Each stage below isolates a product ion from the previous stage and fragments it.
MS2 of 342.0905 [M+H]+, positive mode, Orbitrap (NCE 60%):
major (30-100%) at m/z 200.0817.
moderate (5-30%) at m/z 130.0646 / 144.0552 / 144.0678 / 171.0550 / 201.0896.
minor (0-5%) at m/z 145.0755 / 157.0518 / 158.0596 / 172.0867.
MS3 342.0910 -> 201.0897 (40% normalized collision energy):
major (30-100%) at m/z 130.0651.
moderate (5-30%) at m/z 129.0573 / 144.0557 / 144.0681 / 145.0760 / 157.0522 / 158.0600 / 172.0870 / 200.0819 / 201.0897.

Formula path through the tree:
C17H16N3O3S+ -(C6H5O2S)-> C11H11N3O+
- Predicted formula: C17H15N3O3S
- Can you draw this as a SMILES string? n1c(-c2ccccc2NS(=O)(=O)c2ccccc2)ccc(=O)n1C
